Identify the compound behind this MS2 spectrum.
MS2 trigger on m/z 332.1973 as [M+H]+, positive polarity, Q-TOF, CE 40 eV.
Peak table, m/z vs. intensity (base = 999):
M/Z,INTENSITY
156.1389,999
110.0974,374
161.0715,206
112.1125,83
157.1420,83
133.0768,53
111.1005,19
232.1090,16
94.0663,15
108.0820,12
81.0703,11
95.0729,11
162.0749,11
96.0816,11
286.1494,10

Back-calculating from [M+H]+, 332.1973 - 1.0073 yields a neutral mass of 331.1900 Da.
Elemental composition C18H25N3O3 (+1.3 ppm, RDBE 8), picked from 24 formulas within 10 ppm.
Main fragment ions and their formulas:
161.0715 C9H9N2O+, loss of C9H17NO2
156.1389 C9H18NO+, loss of C9H8N2O2
133.0768 C8H9N2+, loss of C10H17NO3
112.1125 C7H14N+, loss of C11H12N2O3
110.0974 C7H12N+, loss of C11H14N2O3
Spectrum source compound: O(CC)CC1CCCN(CC(=O)N2CC(=O)Nc3ccccc32)C1, C18H25N3O3.
